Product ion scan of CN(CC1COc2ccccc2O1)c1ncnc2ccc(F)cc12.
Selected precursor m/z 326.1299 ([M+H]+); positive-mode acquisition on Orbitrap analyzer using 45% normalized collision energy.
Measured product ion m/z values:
176.0618;30
177.0823;11
178.0775;12
190.0773;8
202.0766;4
217.1015;4
218.1090;100
326.1306;15
